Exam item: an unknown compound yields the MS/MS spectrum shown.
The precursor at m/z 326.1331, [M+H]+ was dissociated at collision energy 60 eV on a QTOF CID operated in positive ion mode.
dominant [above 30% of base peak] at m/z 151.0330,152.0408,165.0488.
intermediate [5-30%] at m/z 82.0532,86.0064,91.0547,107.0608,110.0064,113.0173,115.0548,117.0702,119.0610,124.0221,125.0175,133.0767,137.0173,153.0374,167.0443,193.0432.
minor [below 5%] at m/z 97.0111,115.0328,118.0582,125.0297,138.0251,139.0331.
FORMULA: C18H19N3OS
GROUPS: amide, benzene ring, imidazole, thiazole
SMILES: Cc1cn2c(CCC(=O)NCC3Cc4ccccc43)csc2n1
